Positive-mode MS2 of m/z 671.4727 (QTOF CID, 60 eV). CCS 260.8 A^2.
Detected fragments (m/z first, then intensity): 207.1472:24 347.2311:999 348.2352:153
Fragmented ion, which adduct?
[2M+Na]+
Elemental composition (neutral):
C18H32N2O3
Annotate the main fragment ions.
347.2311 C18H32N2NaO3+
What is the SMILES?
CC1CCC(O)(C(=O)NCCNC(=O)CC2CCCCC2)CC1
